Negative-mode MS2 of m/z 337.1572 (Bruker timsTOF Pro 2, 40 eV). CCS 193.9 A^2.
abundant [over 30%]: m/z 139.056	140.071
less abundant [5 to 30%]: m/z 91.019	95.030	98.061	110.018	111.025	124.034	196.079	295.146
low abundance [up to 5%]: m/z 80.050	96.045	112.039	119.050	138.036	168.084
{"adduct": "[M-H]-", "precursor_ion": "C17H22FN2O4-", "fragments": "295.146 C15H20FN2O3-, 196.079 C10H11FNO2-, 140.071 C7H10NO2-, 139.056 C8H8FO-, 111.025 C6H4FO-, 110.018 C6H3FO-, 98.061 C5H8NO-, 95.030 C6H4F-", "neutral_losses": "C2H2O (ketene) to 295.146", "formula": "C17H23FN2O4", "rdbe": "7", "smiles": "C1CCC(O)(C(=O)NCc2ccc(OCC)c(F)c2)CN1C(C)=O"}
